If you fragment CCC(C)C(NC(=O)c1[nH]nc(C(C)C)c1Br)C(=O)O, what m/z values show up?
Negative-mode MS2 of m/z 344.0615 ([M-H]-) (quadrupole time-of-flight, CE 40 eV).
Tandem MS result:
78.9190 / 100 [Br-], 117.9299 / 32, 186.9878 / 15 [C6H8BrN2-], 82.0655 / 3 [C5H8N-]
